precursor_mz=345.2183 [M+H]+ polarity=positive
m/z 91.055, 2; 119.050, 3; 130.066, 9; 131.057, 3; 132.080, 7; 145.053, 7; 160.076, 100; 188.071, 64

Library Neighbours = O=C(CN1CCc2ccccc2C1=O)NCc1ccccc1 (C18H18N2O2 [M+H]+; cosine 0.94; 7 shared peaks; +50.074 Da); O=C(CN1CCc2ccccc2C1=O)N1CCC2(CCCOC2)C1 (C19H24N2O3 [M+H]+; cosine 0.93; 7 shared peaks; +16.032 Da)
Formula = C20H28N2O3
Precursor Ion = C20H29N2O3+
Fragments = 188.071 C11H10NO2+, 160.076 C10H10NO+, 130.066 C9H8N+
Diagnostic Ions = 91.055 = benzyl/tropylium
Smiles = CC(C)C1OCCCC1CNC(=O)CN1CCc2ccccc2C1=O
Name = 2-(1-oxo-1,2,3,4-tetrahydroisoquinolin-2-yl)-N-{[2-(propan-2-yl)oxan-3-yl]methyl}acetamide
Instrument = Bruker timsTOF Pro 2
Collision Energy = stepped 20/40/60 eV
Ccs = 186.8
